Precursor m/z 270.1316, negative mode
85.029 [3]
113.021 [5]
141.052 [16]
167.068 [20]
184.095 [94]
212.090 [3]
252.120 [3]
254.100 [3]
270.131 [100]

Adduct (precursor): [M-H]-
Formulas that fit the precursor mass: C7H19F2N7S (-0.7 ppm), C9H17N7O3 (-1.5 ppm), C14H19F2NO2 (+1.8 ppm), C17H18FNO (+6.0 ppm), C7H22N5O4P (-7.6 ppm); 13 CHNOPSFCl formulas within 10 ppm
Based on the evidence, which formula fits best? C14H19F2NO2
What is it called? N-[4-(3,4-difluorophenyl)butan-2-yl]-2-hydroxy-2-methylpropanamide
Elucidated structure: CC(CCc1ccc(F)c(F)c1)NC(=O)C(C)(C)O
MS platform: Bruker timsTOF Pro 2
Which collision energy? 20 eV
Collision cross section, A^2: 162.5
